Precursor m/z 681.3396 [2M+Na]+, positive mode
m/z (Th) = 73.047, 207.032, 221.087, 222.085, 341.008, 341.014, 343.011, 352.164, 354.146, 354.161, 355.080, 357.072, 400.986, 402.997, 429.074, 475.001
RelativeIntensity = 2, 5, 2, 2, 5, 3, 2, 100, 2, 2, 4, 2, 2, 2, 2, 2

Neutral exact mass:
329.1739
Molecular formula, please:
C18H23N3O3
Annotate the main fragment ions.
352.164 C18H23N3NaO3+
Which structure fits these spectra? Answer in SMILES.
O=C(NCCC1CCCCO1)NCc1cc(=O)[nH]c2ccccc12
Which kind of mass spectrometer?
Bruker timsTOF Pro 2
Which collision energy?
40 eV
CCS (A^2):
241.6
